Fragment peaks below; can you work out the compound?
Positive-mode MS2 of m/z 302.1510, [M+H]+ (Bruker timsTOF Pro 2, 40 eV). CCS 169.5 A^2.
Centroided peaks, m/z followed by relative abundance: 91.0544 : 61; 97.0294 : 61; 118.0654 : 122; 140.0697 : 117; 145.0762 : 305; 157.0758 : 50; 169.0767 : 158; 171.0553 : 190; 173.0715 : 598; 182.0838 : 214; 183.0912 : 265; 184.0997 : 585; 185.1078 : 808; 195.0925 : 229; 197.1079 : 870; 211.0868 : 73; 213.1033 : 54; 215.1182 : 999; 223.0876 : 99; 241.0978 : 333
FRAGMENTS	215.1182 C13H15N2O+; 197.1079 C13H13N2+; 185.1078 C12H13N2+; 184.0997 C12H12N2+; 173.0715 C10H9N2O+
FORMULA	C16H19N3O3
SMILES	O=C(NCCO)C1CCOC1c1nccn1-c1ccccc1
